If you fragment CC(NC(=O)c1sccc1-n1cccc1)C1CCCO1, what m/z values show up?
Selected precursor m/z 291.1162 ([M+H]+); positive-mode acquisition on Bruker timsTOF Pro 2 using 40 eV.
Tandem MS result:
++ (5–30 %): 104.050 121.012 178.014 150.021
+++ (> 30 %): 176.017 148.022
CCS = 160.8
